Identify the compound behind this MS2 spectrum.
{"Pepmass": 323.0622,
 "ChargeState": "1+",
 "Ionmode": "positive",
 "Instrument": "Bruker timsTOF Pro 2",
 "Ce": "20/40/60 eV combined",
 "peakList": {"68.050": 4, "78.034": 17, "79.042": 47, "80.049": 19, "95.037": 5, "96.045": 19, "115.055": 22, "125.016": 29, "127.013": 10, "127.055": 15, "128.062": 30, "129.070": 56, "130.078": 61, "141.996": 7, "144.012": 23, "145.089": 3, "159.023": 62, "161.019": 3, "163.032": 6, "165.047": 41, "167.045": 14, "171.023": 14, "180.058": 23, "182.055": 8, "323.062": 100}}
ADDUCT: [M+H]+
FORMULA: C15H15ClN2O2S
NAME: N-[(4-chlorophenyl)(cyclopropyl)methyl]pyridine-3-sulfonamide
SMILES: O=S(=O)(NC(c1ccc(Cl)cc1)C1CC1)c1cccnc1
